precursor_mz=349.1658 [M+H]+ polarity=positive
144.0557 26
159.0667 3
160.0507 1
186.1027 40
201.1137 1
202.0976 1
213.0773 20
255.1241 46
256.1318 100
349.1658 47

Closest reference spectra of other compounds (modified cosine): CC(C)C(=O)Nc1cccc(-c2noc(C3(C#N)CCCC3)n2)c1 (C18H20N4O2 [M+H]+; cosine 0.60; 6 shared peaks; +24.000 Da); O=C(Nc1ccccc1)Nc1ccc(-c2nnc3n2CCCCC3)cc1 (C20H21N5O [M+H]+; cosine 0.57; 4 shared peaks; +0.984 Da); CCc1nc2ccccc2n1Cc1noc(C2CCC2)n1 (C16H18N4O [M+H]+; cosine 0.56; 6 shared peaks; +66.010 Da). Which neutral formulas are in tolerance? C20H20N4O2 (-0.3 ppm), C9H23ClF2N8O2 (-4.4 ppm), C15H28F4S2 (+4.8 ppm); 31 CHNOPSFCl formulas within 5 ppm. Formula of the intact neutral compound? C20H20N4O2. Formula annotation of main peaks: 255.1241 C14H15N4O+; 213.0773 C11H9N4O+; 159.0667 C8H7N4+. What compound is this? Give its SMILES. CCCn1cnc2ccc(-c3noc(C(C)Oc4ccccc4)n3)cc21. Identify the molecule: 6-[5-(1-PHENOXYETHYL)-1,2,4-OXADIAZOL-3-YL]-1-PROPYL-1H-1,3-BENZODIAZOLE. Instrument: Orbitrap ID-X. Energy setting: merged NCE 20/30/60.
